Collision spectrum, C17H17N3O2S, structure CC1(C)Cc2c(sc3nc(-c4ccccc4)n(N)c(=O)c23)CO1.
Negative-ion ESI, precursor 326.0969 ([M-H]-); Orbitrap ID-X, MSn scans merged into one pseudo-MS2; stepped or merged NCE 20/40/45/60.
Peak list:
tall [over 30%] | 326.0949 / 310.0638 / 282.0689 / 117.0346
medium [5 to 30%] | 311.0713 / 268.0532 / 159.0451 / 157.0658 / 156.0580 / 133.0659 / 126.0116
short [up to 5%] | 204.0213 / 172.0767 / 170.0611 / 150.0115 / 119.0498 / 116.0268 / 93.0346
